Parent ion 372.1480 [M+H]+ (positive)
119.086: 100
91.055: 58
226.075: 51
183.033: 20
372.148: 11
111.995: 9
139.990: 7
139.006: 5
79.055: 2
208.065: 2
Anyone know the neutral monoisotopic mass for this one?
371.1401
Candidate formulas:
C20H22ClN3O2 (+1.8 ppm), C10H19F6N5O3 (+4.1 ppm), C13H27ClN3O5P (+8.2 ppm); 76 CHNOPSFCl formulas within 10 ppm
Formula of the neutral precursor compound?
C20H22ClN3O2
Q: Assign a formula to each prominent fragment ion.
226.075 C10H13ClN3O+, 183.033 C8H8ClN2O+, 139.990 C6H3ClNO+, 139.006 C6H4ClN2+, 119.086 C9H11+, 111.995 C5H3ClN+
What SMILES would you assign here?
CC(C)(C(=O)N1CCN(C(=O)c2ccc(Cl)cn2)CC1)c1ccccc1
Instrument:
Bruker timsTOF Pro 2
Energy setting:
stepped 20/40/60 eV
CCS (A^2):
184.3
